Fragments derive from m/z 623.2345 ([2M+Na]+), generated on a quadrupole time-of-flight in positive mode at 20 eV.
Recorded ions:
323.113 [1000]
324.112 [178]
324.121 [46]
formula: C15H16N4O3
